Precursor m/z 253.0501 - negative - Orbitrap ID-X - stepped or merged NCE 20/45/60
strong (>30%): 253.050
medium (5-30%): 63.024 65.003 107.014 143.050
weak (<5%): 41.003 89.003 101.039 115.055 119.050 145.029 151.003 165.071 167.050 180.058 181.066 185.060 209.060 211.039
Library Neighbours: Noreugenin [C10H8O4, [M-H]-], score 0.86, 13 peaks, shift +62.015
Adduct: [M-H]-
Formula: C15H10O4
Fragments: 209.060 C14H9O2-; 145.029 C9H5O2-; 119.050 C8H7O-
Rdbe: 11
Name: chrysin
Smiles: O=c1cc(-c2ccccc2)oc2cc(O)cc(O)c12
